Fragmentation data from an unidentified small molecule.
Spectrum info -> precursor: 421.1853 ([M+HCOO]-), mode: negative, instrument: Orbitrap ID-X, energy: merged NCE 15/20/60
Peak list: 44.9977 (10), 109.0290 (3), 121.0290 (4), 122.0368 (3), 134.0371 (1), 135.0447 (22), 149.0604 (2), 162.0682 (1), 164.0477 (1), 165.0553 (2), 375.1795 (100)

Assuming [M+HCOO]-, subtracting the adduct gives 421.1853 - 44.9982 = 376.1871 Da for the neutral.
There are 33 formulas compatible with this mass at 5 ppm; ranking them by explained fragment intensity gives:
C15H29N4O5P -1.2 ppm, 100%
C16H29ClN4O4 -1.7 ppm, 100%
C15H29FN6S2 -2.2 ppm, 99%
C19H30F2O3S -3.4 ppm, 99%
C21H28O6 -4.0 ppm, 99%
Parsimony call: C21H28O6 (-4.0 ppm, RDBE 8) beats C15H29N4O5P, which covers the fragments equally but needs more heteroatom kinds.
Interpreting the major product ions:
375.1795 C21H27O6-, loss of formic acid from the adduct (CH2O2)
135.0447 C8H7O2-, loss of C14H22O6
121.0290 C7H5O2-, loss of C15H24O6
Spectrum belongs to 1,7-bis(4-hydroxy-3-methoxyphenyl)heptane-3,5-diol (C21H28O6); structure given as COc1cc(CCC(O)CC(O)CCc2ccc(O)c(OC)c2)ccc1O.
No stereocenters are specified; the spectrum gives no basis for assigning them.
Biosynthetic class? Shikimates and Phenylpropanoids / Diarylheptanoids
Genus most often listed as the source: Zingiber
